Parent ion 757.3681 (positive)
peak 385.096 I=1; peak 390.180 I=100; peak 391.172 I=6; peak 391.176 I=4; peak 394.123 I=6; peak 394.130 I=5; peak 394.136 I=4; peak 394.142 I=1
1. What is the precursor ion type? [2M+Na]+
2. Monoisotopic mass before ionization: 367.1896
3. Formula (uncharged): C21H25N3O3
4. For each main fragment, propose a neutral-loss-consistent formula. 390.180 C21H25N3NaO3+
5. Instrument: Bruker timsTOF Pro 2
6. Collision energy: 20 eV
7. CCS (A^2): 261.1
